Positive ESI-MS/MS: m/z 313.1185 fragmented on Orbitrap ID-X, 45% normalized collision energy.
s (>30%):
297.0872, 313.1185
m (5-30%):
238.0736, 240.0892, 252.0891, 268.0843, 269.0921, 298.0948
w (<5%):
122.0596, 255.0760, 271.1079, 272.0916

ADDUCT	[M+H]+
NEUTRAL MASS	312.1110
FORMULA	C17H16N2O4
FRAGMENTS	298.0948 C16H14N2O4+, 297.0872 C16H13N2O4+, 271.1079 C15H15N2O3+, 269.0921 C15H13N2O3+, 268.0843 C15H12N2O3+, 252.0891 C15H12N2O2+, 240.0892 C14H12N2O2+, 238.0736 C14H10N2O2+
SMILES	COc1ccc(-c2nc3ccc(NC(C)=O)cc3o2)cc1OC
NAME	N-[2-(3,4-dimethoxyphenyl)-1,3-benzoxazol-6-yl]acetamide
